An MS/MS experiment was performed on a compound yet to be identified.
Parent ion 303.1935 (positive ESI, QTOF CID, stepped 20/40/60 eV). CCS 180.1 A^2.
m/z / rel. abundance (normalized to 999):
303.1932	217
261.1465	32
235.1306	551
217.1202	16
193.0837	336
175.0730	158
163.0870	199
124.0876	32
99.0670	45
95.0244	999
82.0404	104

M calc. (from [M+H]+): 303.1935 - 1.0073 = 302.1862 Da
Tolerance 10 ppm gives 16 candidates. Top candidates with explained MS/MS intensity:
C12H23FN6O2 -1.4 ppm, 48%
C15H22N6O +2.4 ppm, 100%
C13H27N4O2P -3.1 ppm, 48%
C12H26N6OS -8.8 ppm, 48%
We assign C15H22N6O, which fits the MS/MS peaks best (+2.4 ppm; RDBE = 8).
Peak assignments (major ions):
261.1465 C12H17N6O+, loss of propene (C3H6)
235.1306 C10H15N6O+, loss of C5H8
193.0837 C7H9N6O+, loss of C8H14
175.0730 C7H7N6+, loss of C8H16O
163.0870 C9H11N2O+, loss of C6H12N4
124.0876 C6H10N3+, loss of C9H13N3O
99.0670 C3H7N4+, loss of C12H16N2O
95.0244 C4H3N2O+, loss of C11H20N4
82.0404 C3H4N3+, loss of C12H19N3O
Solution: 1-cyclopentyl-N-{[1-(propan-2-yl)-1H-1,2,4-triazol-5-yl]methyl}-1H-pyrazole-5-carboxamide (C15H22N6O), SMILES CC(C)n1ncnc1CNC(=O)c1ccnn1C1CCCC1.
